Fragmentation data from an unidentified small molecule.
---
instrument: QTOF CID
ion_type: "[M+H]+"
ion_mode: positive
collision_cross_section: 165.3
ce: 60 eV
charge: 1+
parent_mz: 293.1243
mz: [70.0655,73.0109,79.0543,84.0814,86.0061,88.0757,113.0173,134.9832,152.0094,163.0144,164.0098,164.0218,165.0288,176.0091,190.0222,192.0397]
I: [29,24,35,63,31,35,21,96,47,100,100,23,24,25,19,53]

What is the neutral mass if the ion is [M+H]+? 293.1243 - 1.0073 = 292.1170 Da.
27 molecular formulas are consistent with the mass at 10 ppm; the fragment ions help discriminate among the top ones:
C11H18F2N4OS +0.3 ppm, 97%
C13H16N4O4 -0.5 ppm, 73%
C8H17ClN8O2 +2.5 ppm, 89%
C9H12N10O2 +8.7 ppm, 76%
Since C11H18F2N4OS explains more fragment intensity than any rival, it was chosen (+0.3 ppm, RDBE 4).
Proposed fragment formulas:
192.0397 C6H8F2N3S+, loss of C5H11NO
164.0098 C4H4F2N3S+, loss of C7H15NO
163.0144 C5H5F2N2S+, loss of C6H14N2O
152.0094 C3H4F2N3S+, loss of C8H15NO
134.9832 C3HF2N2S+, loss of C8H18N2O
84.0814 C5H10N+, loss of C6H9F2N3OS
79.0543 C6H7+, loss of C5H12F2N4OS
Note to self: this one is FC(F)c1nnc(N2CC(C)N(CCO)C(C)C2)s1, C11H18F2N4OS.
